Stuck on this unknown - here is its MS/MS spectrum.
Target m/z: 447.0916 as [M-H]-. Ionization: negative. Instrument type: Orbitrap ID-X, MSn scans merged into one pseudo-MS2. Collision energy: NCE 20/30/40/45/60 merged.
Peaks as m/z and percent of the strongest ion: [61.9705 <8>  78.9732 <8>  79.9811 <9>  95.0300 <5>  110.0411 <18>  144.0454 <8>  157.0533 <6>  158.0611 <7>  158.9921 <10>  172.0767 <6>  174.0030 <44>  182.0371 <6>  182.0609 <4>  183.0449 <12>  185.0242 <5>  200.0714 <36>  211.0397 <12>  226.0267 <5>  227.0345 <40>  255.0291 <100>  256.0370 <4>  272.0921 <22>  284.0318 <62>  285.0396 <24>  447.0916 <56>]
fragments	285.0396 C15H9O6-; 284.0318 C15H8O6-; 256.0370 C14H8O5-; 255.0291 C14H7O5-
formula	C21H20O11
np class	Shikimates and Phenylpropanoids > Flavonoids > Flavonols
smiles	O=c1c(OC2OC(CO)C(O)C(O)C2O)c(-c2ccc(O)cc2)oc2cc(O)cc(O)c12
name	Astragalin
reported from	Camellia sinensis, Phaseolus vulgaris, Ginkgo biloba, Humulus lupulus, among others
